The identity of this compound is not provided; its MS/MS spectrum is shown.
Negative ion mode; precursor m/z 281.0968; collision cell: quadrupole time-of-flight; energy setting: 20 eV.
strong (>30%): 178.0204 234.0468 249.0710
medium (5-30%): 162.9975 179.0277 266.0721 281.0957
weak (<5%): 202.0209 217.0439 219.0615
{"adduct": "[M-H]-", "neutral_losses": "CH4O (methanol) to 249.0710", "formula": "C13H18N2O3S", "smiles": "COCC(CSc1nc2ccc(OC)cc2[nH]1)OC"}
